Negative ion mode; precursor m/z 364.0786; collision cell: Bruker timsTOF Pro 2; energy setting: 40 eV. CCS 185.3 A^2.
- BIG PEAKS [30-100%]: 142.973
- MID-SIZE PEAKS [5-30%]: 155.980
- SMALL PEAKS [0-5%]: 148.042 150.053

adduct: [M-H]-
neutral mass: 365.0852
formula: C18H20ClNO3S
name: 2-[(4-chlorophenyl)sulfanyl]-N-[(3,4-dimethoxyphenyl)methyl]propanamide
smiles: c1cc(Cl)ccc1SC(C)C(=O)NCc1ccc(OC)c(OC)c1
